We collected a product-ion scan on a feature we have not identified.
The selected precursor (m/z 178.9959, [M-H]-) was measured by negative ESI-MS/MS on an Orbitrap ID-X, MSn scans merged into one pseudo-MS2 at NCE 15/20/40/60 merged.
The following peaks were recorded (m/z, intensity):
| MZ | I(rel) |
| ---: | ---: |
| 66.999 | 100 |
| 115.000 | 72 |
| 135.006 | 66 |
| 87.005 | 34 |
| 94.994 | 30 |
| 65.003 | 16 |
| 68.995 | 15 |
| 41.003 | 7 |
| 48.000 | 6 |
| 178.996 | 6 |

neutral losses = CO2 (carbon dioxide) to 135.006
formula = C6H3F3O3
groups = carboxylic acid; furan; trifluoromethyl
smiles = O=C(O)c1ccc(C(F)(F)F)o1
